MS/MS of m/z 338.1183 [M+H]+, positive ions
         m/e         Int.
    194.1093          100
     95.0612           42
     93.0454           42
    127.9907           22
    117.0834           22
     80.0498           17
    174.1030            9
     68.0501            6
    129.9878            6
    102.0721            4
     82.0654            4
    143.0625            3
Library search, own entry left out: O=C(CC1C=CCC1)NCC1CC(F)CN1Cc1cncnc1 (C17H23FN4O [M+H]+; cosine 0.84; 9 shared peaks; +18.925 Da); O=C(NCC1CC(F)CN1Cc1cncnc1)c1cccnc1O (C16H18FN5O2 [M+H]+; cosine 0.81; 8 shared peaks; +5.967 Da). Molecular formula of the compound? C15H17ClFN5O. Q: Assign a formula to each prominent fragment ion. 194.1093 C10H13FN3+; 174.1030 C10H12N3+; 127.9907 C5H3ClNO+; 117.0834 C5H10FN2+; 80.0498 C5H6N+. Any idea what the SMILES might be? O=C(NCC1CC(F)CN1Cc1cncnc1)c1cc(Cl)c[nH]1. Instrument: Bruker timsTOF Pro 2. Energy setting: 40 eV. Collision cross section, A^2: 176.8.
